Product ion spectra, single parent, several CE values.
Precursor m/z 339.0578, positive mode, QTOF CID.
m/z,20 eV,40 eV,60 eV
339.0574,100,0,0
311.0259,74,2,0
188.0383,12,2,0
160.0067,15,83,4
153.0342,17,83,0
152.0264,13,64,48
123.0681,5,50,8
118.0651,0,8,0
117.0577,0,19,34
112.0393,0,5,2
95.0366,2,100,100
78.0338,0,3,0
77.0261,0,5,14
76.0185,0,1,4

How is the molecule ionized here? [M+H]+
Top-ranked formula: C15H15ClN2O3S
SMILES: CCOc1ccc(S(=O)(=O)N2CCc3ccc(Cl)cc32)cn1
